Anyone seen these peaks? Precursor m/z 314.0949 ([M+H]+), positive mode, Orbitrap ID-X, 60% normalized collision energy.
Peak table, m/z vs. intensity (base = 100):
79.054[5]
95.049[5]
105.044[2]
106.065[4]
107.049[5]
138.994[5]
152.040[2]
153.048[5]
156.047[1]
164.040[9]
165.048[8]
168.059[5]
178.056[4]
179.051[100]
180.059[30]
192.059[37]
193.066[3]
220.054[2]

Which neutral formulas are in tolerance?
C16H15N3O2S (-2.8 ppm), C10H14F3N3O5 (-3.0 ppm), C9H20N3O5PS (+4.8 ppm), C13H17Cl2N5 (+4.9 ppm); 28 CHNOPSFCl formulas within 5 ppm
Candidate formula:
C16H15N3O2S
Key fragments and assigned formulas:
192.059 C9H10N3S+; 180.059 C8H10N3S+; 179.051 C8H9N3S+
Note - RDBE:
11
Canonical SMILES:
c1ccc(OCC(=O)Nc2nc3nc(C)cc(C)c3s2)cc1
